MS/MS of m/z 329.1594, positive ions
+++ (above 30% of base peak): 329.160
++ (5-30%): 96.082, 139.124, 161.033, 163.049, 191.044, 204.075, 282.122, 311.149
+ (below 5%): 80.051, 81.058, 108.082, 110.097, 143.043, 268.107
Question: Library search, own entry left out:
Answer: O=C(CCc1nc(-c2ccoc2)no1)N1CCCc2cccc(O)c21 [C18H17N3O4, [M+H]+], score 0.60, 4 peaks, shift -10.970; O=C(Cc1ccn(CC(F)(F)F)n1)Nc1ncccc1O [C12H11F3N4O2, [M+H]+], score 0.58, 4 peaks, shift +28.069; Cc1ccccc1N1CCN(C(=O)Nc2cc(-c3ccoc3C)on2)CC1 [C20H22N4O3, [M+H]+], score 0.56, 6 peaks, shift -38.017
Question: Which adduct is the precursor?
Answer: [M+H]+
Question: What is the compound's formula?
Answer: C15H19F3N4O
Question: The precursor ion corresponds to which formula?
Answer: C15H20F3N4O+
Question: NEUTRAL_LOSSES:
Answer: H2O (water) to 311.149
Question: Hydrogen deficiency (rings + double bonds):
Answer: 7
Question: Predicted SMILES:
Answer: Cc1cc(C(F)(F)F)nc(C(=O)N2CC3(C)CNCC3(C)C2)n1
Question: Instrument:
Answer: Bruker timsTOF Pro 2
Question: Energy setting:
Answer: 20/40/60 eV combined
Question: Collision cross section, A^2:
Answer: 169.1
